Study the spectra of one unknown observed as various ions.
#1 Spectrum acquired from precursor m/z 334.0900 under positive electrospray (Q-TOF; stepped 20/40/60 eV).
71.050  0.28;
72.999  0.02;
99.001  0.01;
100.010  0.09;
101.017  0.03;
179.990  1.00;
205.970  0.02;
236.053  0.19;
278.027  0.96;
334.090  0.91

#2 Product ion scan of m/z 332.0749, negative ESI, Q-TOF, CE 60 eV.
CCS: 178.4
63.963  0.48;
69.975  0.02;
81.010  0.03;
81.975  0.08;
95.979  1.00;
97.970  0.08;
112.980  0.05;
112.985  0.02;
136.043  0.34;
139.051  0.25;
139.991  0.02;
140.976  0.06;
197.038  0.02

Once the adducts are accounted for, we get 333.0827 from 334.0900 as [M+H]+; 333.0822 from 332.0749 as [M-H]-.
FORMULA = C12H19N3O4S2
FRAGMENTS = from the [M-H]- precursor, 136.043 C4H10NO2S-, 95.979 C3N2S-, 81.975 C3NS-, 63.963 O2S-
SMILES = O1CCCC1C(=O)Nc1ncc(S(=O)(=O)NC(C)(C)C)s1
